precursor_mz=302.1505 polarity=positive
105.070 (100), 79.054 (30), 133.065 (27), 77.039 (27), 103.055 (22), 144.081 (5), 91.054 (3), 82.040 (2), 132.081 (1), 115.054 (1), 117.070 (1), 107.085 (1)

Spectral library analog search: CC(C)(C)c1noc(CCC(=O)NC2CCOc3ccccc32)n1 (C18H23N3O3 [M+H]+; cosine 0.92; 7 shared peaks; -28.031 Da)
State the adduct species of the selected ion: [M+H]+
What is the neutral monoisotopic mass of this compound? 301.1426
Determine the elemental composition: C16H19N3O3
Resolved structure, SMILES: Cc1cc(C)cc(C(=O)Nc2cnn(C(C)(C)C(=O)O)c2)c1
Instrument: Bruker timsTOF Pro 2
Energy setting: 60 eV
Collision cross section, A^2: 181.7
